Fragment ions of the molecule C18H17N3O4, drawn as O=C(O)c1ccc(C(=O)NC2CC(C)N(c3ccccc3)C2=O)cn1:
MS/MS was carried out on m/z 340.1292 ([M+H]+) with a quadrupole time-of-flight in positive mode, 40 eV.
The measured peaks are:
s (> 30 %): [120.0810 [C8H10N+] / 172.0758 [C11H10NO+] / 174.0921 [C11H12NO+] / 182.0611 / 217.0980 [C12H13N2O2+] / 249.1021 [C16H13N2O+]]
m (5–30 %): [78.0346 [C5H4N+] / 106.0294 [C6H4NO+] / 118.0653 [C8H8N+] / 146.0980 [C10H12N+] / 150.0193 [C7H4NO3+] / 189.1037 [C11H13N2O+] / 195.0917 / 208.0772 / 221.1074 / 222.0907 / 234.0784 [C12H12NO4+] / 266.1294 [C16H16N3O+] / 276.1148 [C17H14N3O+] / 277.0977 [C17H13N2O2+]]
